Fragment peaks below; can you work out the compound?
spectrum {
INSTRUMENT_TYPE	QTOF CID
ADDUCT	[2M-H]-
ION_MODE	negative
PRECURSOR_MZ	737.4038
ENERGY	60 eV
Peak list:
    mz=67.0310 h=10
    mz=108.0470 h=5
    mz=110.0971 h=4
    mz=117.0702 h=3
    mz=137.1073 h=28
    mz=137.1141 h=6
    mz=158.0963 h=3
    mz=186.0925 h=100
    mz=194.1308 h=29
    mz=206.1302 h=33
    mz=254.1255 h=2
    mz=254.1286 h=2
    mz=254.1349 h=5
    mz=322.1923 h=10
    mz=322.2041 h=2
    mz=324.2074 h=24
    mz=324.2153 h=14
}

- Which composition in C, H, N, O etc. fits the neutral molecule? C21H27N3O3
- Structure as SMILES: CCC(CC)n1nccc1C(=O)N1CCC(C(=O)O)(c2ccccc2)CC1
- Best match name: 1-[1-(pentan-3-yl)-1H-pyrazole-5-carbonyl]-4-phenylpiperidine-4-carboxylic acid
